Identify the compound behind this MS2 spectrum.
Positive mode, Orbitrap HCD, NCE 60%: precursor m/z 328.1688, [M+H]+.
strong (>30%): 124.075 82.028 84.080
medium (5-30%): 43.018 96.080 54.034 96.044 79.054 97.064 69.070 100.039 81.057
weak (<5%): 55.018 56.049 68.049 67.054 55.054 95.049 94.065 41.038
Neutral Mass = 327.1617
Precursor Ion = C15H26N3O3S+
Fragments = 124.075 C7H10NO+; 84.080 C5H10N+; 82.028 C4H4NO+
Diagnostic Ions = 84.080 = tetrahydropyridinium (piperidine type)
Formula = C15H25N3O3S
Rdbe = 5
Groups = tertiary amine; sulfonamide; piperidine
Smiles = CC(C)c1ocnc1CN1CCCC(NS(=O)(=O)C2CC2)C1
